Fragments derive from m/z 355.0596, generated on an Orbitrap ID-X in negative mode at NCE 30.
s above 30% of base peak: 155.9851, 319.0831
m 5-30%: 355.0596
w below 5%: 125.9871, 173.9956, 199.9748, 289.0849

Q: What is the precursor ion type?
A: [M-H]-
Q: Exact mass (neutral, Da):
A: 356.0676
Q: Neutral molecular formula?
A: C17H13ClN4O3
Q: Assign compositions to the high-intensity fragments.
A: 319.0831 C17H11N4O3-, 155.9851 C6H3ClNO2-
Q: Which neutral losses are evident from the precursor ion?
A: ClH (hydrogen chloride) to 319.0831
Q: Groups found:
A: amide, nitro, benzene ring, pyrazole, aryl chloride
Q: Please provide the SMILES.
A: Cc1cc(NC(=O)c2cc([N+](=O)[O-])ccc2Cl)n(-c2ccccc2)n1
